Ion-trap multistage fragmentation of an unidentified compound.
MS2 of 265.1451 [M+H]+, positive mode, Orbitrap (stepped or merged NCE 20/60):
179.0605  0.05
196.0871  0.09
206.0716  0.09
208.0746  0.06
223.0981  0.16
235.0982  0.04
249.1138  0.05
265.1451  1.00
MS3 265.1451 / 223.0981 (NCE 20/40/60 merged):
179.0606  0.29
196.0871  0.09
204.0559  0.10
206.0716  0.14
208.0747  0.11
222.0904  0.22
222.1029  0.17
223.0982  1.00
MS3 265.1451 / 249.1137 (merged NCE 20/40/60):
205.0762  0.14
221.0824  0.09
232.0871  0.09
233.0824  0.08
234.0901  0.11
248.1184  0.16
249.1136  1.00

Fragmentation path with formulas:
C16H17N4+, minus C3H6 gives C13H11N4+
C16H17N4+, minus CH4 gives C15H13N4+
Write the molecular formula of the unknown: C16H16N4. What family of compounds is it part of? Organoheterocyclic compounds > Pyridines and derivatives > Bipyridines and oligopyridines. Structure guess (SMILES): CC1CCc2nc(N)c(C#N)c(-c3cccnc3)c2C1.
